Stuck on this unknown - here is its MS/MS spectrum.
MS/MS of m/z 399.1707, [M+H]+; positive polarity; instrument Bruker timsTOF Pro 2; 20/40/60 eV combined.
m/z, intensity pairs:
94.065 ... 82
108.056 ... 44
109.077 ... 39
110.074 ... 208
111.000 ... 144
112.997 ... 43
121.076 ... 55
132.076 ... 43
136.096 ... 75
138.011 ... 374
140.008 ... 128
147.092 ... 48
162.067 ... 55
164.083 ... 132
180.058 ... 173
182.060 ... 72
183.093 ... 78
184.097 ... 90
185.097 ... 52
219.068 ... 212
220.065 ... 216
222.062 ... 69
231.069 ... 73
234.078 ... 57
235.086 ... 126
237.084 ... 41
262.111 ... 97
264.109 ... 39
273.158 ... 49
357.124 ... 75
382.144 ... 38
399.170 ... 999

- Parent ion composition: C20H24ClN6O+
- Write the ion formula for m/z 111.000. C6H4Cl+
- Proposed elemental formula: C20H23ClN6O
- How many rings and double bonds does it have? 12
- Any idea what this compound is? 3-{[1-(4-chlorophenyl)-5-(propan-2-yl)-1H-pyrazol-4-yl]amino}-1-(1-methyl-1H-pyrazol-4-yl)pyrrolidin-2-one
- Can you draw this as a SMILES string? C1(=O)C(Nc2cnn(-c3ccc(Cl)cc3)c2C(C)C)CCN1c1cnn(C)c1
